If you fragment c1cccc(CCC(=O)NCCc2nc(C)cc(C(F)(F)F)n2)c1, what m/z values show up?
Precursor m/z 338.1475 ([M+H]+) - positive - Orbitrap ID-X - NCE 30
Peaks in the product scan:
strong: 189.0634 [C8H8F3N2+]
medium: 105.0697 [C8H9+], 150.0912 [C9H12NO+], 177.0634 [C7H8F3N2+], 206.0900 [C8H11F3N3+]
weak: 133.0647 [C9H9O+], 338.1475 [C17H19F3N3O+]
